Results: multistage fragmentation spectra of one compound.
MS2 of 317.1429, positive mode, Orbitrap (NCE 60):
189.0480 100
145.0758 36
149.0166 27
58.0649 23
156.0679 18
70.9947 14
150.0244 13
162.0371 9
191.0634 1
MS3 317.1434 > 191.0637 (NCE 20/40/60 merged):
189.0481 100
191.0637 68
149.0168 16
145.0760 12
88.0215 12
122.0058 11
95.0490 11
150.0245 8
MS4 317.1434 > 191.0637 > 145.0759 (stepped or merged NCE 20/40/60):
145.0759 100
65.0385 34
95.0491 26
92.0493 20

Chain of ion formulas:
C16H21N4OS+ -(C6H10N2O)-> C10H11N2S+ -(CH2S)-> C9H9N2+
So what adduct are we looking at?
[M+H]+
Which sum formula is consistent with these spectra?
C16H20N4OS
Elucidated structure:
CN1CCC(N(C)Cc2csc(Nc3ccccc3)n2)C1=O
